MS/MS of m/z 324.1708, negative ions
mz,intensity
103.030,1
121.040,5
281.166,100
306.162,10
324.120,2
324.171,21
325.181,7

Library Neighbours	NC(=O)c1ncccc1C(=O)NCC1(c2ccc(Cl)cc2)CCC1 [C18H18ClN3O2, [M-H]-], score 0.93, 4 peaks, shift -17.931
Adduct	[M-H]-
Neutral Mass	325.1790
Formula	C19H23N3O2
Name	N3-[2-(4-ethylphenyl)-2-methylpropyl]pyridine-2,3-dicarboxamide
Smiles	CCc1ccc(C(C)(C)CNC(=O)c2cccnc2C(N)=O)cc1
Instrument	Bruker timsTOF Pro 2
Collision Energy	20 eV
Ccs	186.3
